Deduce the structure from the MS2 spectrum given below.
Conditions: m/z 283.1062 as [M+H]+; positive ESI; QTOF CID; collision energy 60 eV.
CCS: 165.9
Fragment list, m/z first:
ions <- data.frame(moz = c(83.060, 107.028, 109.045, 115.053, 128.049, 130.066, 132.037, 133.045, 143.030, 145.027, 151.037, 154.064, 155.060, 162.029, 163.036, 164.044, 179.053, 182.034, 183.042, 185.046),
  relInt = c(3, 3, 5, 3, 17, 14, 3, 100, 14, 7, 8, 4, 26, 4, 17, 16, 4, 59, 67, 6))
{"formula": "C14H13F3N2O", "smiles": "O=C(NCC#Cc1cccc(C(F)(F)F)c1)NC1CC1"}
